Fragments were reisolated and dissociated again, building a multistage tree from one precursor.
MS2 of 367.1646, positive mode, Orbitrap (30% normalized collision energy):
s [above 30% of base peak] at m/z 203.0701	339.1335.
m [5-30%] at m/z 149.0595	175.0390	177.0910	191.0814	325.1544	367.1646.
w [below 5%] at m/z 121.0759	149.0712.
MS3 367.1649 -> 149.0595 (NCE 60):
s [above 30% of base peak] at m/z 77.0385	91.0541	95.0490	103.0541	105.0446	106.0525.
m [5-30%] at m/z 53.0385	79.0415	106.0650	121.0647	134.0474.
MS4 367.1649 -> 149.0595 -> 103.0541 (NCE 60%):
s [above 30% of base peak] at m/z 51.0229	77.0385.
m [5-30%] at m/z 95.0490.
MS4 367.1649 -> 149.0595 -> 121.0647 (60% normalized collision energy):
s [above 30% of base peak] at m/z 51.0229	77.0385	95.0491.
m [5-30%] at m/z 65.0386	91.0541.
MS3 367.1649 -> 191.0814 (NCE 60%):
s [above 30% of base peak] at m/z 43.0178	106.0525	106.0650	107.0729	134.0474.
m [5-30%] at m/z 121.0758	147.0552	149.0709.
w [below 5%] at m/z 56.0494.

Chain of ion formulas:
C21H23N2O4+ -(C12H14N2O2)-> C9H9O2+ -(CH2O2)-> C8H7+
C21H23N2O4+ -(C12H14N2O2)-> C9H9O2+ -(CO)-> C8H9O+
C21H23N2O4+ -(C11H12O2)-> C10H11N2O2+
Which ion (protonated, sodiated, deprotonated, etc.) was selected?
[M+H]+
Which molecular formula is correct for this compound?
C21H22N2O4
What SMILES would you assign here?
CCOc1ccc2oc(C)c(C(=O)Nc3ccc(N(C)C(C)=O)cc3)c2c1
Exam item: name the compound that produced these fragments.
5-ETHOXY-2-METHYL-N-[4-(N-METHYLACETAMIDO)PHENYL]-1-BENZOFURAN-3-CARBOXAMIDE
